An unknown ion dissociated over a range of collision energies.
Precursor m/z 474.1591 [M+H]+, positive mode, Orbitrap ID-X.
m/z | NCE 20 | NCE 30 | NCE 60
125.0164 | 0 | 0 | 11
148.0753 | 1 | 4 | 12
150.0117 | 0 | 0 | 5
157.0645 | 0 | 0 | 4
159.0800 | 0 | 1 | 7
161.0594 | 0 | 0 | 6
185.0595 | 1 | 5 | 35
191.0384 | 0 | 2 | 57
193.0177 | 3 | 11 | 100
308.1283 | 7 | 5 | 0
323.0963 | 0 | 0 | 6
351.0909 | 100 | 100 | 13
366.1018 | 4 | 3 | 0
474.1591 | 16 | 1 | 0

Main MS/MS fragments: 351.0909 C18H15N4O2S+; 185.0595 C12H9O2+; 148.0753 C9H10NO+
State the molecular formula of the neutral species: C25H23N5O3S
Inferred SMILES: COc1ccc(NC(=O)C2=C(C)Nc3nc(-c4cccs4)nn3C2c2ccccc2OC)cc1
